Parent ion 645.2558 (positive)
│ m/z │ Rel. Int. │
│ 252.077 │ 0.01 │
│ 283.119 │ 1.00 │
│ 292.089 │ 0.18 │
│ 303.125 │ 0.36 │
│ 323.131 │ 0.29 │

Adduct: [2M+H]+
Neutral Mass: 322.1241
Formula: C15H16F2N4O2
Fragments: 323.131 C15H17F2N4O2+; 303.125 C15H16FN4O2+; 292.089 C14H12F2N3O2+; 283.119 C15H15N4O2+
Smiles: CNC(=O)c1ccc(C)c(NC(=O)c2cn(C)nc2C(F)F)c1
Instrument: Bruker timsTOF Pro 2
Collision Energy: 40 eV
Ccs: 235.8
